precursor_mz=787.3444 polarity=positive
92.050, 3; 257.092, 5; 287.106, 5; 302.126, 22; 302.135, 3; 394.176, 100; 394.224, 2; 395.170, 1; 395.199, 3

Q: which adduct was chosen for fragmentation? [2M+H]+. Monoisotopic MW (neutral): 393.1689. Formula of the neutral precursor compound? C22H23N3O4. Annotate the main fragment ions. 394.176 C22H24N3O4+; 257.092 C14H13N2O3+; 92.050 C6H6N+. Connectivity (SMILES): COc1ccc(NC(=O)c2noc3c2CCCCC3)cc1OCc1cccnc1. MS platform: Bruker timsTOF Pro 2. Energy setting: 20/40/60 eV combined. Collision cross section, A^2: 274.1.
